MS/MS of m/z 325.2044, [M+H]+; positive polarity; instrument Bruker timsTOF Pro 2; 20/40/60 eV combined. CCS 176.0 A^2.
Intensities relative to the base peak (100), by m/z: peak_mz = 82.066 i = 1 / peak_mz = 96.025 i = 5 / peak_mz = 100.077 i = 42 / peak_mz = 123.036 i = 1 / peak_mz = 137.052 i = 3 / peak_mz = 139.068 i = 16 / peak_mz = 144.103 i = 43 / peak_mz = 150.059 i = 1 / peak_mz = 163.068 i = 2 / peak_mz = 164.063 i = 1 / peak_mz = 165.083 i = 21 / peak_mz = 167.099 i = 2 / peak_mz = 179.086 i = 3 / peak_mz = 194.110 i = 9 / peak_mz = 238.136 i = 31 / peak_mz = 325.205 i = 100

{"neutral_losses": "C4H9NO (morpholine) to 238.136", "diagnostic_ions": "100.077 = methylene-morpholinium", "formula": "C16H25FN4O2", "rdbe": "6", "smiles": "OC(CN1CCOCC1)CN1CCN(c2ccc(F)cn2)CC1"}
